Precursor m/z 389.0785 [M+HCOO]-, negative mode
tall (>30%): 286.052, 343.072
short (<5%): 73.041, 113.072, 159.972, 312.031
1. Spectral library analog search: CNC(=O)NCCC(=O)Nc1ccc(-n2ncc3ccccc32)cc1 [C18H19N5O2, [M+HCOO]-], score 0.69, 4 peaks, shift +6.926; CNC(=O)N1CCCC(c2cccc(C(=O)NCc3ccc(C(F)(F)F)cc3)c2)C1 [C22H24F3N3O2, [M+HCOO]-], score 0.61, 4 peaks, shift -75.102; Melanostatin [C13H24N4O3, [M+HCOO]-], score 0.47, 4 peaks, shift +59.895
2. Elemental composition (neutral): C14H18Cl2N4O2
3. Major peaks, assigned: 343.072 C14H17Cl2N4O2-; 312.031 C13H12Cl2N3O2-; 286.052 C12H14Cl2N3O-; 113.072 C5H9N2O-
4. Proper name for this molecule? N-[1-(2,4-dichlorophenyl)pyrrolidin-3-yl]-2-[(methylcarbamoyl)amino]acetamide
5. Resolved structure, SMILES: CNC(=O)NCC(=O)NC1CCN(c2ccc(Cl)cc2Cl)C1
6. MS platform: Bruker timsTOF Pro 2
7. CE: 20/40/60 eV combined
8. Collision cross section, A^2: 187.4
